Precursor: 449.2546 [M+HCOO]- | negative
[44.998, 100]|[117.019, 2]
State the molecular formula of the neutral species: C24H36O5
Major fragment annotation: 44.998 CHO2-
From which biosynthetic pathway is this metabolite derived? Polyketides / Cyclic polyketides / Monacolins and Monacolin derivatives
Propose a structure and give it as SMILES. C1(C)C=C2C=CC(C)C(CCC3CC(O)CC(=O)O3)C2C(OC(=O)C(C)CC)C1
What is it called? lovastatin
Instrument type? Orbitrap ID-X
CE: NCE 20
